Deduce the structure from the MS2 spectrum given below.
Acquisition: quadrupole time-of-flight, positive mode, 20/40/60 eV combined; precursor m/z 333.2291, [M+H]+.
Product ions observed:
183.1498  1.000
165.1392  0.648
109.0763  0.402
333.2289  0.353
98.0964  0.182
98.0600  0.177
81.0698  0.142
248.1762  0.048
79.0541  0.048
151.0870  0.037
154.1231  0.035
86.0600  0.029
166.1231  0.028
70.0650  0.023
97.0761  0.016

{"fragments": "183.1498 C10H19N2O+; 165.1392 C10H17N2+; 109.0763 C6H9N2+; 98.0964 C6H12N+; 98.0600 C5H8NO+", "formula": "C18H28N4O2", "groups": "amide, lactam, piperidine, pyrazole", "name": "1-({1-[3-(1,5-dimethyl-1H-pyrazol-4-yl)propanoyl]piperidin-2-yl}methyl)pyrrolidin-2-one", "smiles": "Cc1c(CCC(=O)N2CCCCC2CN2CCCC2=O)cnn1C"}
